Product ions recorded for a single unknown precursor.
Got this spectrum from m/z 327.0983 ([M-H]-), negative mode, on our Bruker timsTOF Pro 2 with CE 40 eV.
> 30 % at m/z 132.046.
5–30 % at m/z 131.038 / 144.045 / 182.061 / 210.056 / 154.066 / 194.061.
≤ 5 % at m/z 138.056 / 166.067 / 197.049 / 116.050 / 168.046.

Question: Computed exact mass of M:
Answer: 328.1059
Question: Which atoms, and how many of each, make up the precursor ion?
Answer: C17H15N2O5-
Question: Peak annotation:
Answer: 210.056 C13H8NO2-, 182.061 C12H8NO-, 144.045 C9H6NO-, 132.046 C8H6NO-, 131.038 C8H5NO-
Question: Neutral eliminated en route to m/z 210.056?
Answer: C4H7NO3
Question: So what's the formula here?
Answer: C17H16N2O5
Question: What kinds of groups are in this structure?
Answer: carboxylic acid; amide; lactam; benzene ring; furan
Question: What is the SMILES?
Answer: CN(CC(=O)O)C(=O)c1occc1CN1C(=O)Cc2ccccc21
Question: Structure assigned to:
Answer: 2-(N-methyl-1-{3-[(2-oxo-2,3-dihydro-1H-indol-1-yl)methyl]furan-2-yl}formamido)acetic acid
